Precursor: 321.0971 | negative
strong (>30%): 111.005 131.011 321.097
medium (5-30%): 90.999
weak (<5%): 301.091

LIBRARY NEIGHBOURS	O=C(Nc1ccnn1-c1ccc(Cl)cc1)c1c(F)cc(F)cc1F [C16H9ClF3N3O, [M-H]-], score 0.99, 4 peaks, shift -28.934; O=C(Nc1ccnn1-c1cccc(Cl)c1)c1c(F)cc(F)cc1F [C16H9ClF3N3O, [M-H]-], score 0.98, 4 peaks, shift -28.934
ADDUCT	[M-H]-
FORMULA	C15H13F3N4O
GROUPS	amide, benzene ring, pyrrolidine, pyrimidine, aryl fluoride
SMILES	O=C(Nc1cncnc1N1CCCC1)c1ccc(F)c(F)c1F
INSTRUMENT	Bruker timsTOF Pro 2
COLLISION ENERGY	20/40/60 eV combined
CCS	169.9
